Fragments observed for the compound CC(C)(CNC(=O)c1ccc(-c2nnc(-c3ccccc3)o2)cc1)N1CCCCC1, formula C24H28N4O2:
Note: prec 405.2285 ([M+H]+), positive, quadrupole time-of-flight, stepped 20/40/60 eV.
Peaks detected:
86.0966   17, 90.0342   11, 105.0341   10, 118.0293   5, 146.0244   2, 164.0625   3, 165.0704   18, 221.0713   4, 249.0667   100, 320.1401   21
405.2297   59
Ion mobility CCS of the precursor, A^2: 212.8
